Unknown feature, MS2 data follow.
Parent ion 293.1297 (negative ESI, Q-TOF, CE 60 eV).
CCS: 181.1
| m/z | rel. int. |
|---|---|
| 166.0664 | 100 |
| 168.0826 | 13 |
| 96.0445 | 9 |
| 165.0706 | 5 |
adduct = [M-H]-
neutral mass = 294.1368
precursor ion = C18H17N2O2-
formula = C18H18N2O2
smiles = O=C1CCC(C(=O)Nc2ccccc2-c2ccccc2)CN1
